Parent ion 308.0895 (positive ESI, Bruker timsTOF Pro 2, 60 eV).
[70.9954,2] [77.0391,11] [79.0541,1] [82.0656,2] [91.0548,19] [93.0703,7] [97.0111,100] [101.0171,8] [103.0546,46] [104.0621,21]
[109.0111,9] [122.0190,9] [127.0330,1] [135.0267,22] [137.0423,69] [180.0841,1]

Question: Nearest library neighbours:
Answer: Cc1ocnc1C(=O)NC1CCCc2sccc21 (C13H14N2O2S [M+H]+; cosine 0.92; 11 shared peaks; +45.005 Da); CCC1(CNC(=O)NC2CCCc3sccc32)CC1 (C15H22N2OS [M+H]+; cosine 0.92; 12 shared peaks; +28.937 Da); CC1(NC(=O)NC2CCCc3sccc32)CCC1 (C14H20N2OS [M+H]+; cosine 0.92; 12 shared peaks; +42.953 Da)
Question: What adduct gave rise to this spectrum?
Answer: [M+H]+
Question: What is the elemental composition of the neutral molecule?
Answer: C14H17N3OS2
Question: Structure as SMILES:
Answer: CC(C(=O)Nc1nccs1)N1CCCC1c1ccsc1
